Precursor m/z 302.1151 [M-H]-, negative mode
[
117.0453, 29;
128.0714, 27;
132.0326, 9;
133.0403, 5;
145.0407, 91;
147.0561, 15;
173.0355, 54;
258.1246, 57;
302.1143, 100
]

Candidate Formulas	C15H17N3O4 (+1.6 ppm), C12H18FN3O5 (-2.2 ppm), C12H24ClF2NOS (-3.8 ppm), C10H23FNO6P (-7.7 ppm), C11H23ClFNO5 (-8.3 ppm); 37 CHNOPSFCl formulas within 10 ppm
Formula	C15H17N3O4
Fragments	258.1246 C14H16N3O2-, 173.0355 C9H5N2O2-, 147.0561 C8H7N2O-, 145.0407 C8H5N2O-, 133.0403 C7H5N2O-, 132.0326 C7H4N2O-, 128.0714 C6H10NO2-, 117.0453 C7H5N2-
Smiles	O=C(O)C1CCCN(C(=O)Cn2c(=O)[nH]c3ccccc32)C1
Name	1-[2-(2-oxo-2,3-dihydro-1H-1,3-benzodiazol-1-yl)acetyl]piperidine-3-carboxylic acid
Instrument	Bruker timsTOF Pro 2
Collision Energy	stepped 20/40/60 eV
Ccs	162.9
